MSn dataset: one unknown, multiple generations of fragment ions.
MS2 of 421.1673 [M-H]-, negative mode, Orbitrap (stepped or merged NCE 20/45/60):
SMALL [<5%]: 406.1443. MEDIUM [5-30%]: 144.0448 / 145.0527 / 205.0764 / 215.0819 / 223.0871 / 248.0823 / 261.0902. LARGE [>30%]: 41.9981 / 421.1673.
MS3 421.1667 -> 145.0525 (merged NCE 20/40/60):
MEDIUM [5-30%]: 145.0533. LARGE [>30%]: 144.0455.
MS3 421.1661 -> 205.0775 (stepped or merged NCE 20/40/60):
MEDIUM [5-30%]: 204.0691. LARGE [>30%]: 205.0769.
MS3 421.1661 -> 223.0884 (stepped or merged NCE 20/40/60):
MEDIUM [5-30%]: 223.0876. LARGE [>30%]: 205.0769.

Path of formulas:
C26H21N4O2- -(C12H12N2O2)-> C14H9N2-
Q: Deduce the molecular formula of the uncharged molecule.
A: C26H22N4O2
Q: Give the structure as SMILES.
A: COc1ccc2[nH]cc(CCNC(=O)c3cc(-c4ccccn4)nc4ccccc34)c2c1
Q: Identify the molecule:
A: N-[2-(5-METHOXY-1H-INDOL-3-YL)ETHYL]-2-(PYRIDIN-2-YL)QUINOLINE-4-CARBOXAMIDE
